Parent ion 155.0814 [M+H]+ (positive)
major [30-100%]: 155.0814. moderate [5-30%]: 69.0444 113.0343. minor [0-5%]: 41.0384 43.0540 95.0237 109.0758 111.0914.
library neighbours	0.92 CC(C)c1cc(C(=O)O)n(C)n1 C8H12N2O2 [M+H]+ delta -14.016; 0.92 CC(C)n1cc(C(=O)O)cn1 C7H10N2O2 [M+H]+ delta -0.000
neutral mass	154.0742
candidate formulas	C7H10N2O2 (-0.7 ppm)
formula	C7H10N2O2
smiles	CC(C)c1[nH]ncc1C(=O)O
instrument	Orbitrap ID-X
collision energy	20% (normalized)
